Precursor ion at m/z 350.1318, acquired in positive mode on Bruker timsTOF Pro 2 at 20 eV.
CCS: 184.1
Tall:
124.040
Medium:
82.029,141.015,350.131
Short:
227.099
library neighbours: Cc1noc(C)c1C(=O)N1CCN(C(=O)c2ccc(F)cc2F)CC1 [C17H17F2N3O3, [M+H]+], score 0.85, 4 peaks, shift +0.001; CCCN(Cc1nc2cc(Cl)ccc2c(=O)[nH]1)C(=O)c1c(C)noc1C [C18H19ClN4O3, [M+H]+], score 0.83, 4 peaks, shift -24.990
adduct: [M+H]+
formula: C17H17F2N3O3
fragments: 141.015 C7H3F2O+, 124.040 C6H6NO2+, 82.029 C4H4NO+
groups: amide; benzene ring; piperazine; aryl fluoride
smiles: Cc1noc(C)c1C(=O)N1CCN(C(=O)c2ccc(F)c(F)c2)CC1
name: 1-(3,4-difluorobenzoyl)-4-(3,5-dimethyl-1,2-oxazole-4-carbonyl)piperazine
